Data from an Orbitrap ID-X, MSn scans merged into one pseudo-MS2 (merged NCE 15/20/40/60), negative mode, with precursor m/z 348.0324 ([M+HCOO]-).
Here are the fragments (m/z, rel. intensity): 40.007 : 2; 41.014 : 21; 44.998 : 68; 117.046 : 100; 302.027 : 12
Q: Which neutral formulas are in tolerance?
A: C13H10ClN5S (-1.1 ppm), C10H7F6NO3 (+3.9 ppm), C16H3F2N5 (-4.8 ppm); 35 CHNOPSFCl formulas within 5 ppm
Q: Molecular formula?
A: C13H10ClN5S
Q: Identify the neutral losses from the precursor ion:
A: CH2O2 (formic acid from the adduct) to 302.027
Q: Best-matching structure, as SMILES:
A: Nc1ccc(Sc2nnnn2-c2ccccc2)c(Cl)c1
